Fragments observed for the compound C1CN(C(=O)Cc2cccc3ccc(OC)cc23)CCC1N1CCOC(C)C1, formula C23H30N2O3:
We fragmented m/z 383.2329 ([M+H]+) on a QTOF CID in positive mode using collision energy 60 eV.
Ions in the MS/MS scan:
84.081 ... 143 [C5H10N+]
102.092 ... 37 [C5H12NO+]
128.063 ... 166 [C10H8+]
141.071 ... 25 [C11H9+]
156.058 ... 101 [C11H8O+]
171.081 ... 999 [C12H11O+]
CCS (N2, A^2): 181.8
